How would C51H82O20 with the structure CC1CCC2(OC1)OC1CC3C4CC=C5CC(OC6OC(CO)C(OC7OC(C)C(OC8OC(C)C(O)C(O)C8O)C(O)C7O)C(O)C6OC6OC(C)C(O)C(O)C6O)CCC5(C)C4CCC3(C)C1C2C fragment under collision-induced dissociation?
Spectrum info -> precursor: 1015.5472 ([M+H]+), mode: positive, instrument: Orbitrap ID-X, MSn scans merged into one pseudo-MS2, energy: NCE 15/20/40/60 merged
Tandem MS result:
293.1240; 100
415.3219; 86
397.3111; 76
271.2061; 62
239.0923; 47
129.0547; 44
85.0283; 41
83.0489; 34
